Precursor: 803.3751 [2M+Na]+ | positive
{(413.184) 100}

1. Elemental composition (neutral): C24H26N2O3
2. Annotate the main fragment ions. 413.184 C24H26N2NaO3+
3. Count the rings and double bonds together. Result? 13
4. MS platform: Bruker timsTOF Pro 2
5. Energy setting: 40 eV
6. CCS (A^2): 288.1
